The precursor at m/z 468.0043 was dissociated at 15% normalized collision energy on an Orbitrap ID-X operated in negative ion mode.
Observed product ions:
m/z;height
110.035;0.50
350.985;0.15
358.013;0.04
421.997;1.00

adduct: [M+HCOO]-
neutral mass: 423.0057
formula: C17H12Cl3N5O2
neutral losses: CH2O2 (formic acid from the adduct) to 421.997
class: Benzene and substituted derivatives / Benzophenones
smiles: c1(Cl)cc(Cn2nnc(C(N)=O)c2N)cc(Cl)c1C(=O)c1ccc(Cl)cc1
name: Carboxyamidotriazole
